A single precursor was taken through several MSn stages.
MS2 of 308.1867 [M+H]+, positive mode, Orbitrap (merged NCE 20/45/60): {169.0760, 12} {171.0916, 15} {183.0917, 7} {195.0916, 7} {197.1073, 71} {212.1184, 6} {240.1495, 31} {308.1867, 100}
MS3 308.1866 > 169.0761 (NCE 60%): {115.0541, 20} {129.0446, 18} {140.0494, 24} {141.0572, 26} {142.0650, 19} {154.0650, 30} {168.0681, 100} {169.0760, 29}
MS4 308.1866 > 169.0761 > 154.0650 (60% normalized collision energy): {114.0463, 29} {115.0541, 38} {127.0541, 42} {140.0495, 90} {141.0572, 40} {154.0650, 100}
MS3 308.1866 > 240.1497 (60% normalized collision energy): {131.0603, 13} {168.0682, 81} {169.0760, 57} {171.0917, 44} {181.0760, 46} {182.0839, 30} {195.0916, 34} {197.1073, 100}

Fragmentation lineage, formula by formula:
C18H22N5+ -(C7H13N3)-> C11H9N2+ -(HN)-> C11H8N+
C18H22N5+ -(C3H4N2)-> C15H18N3+
So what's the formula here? C18H21N5. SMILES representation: c1cnc2nc(C3CCN(CCn4cccn4)CC3)ccc2c1.
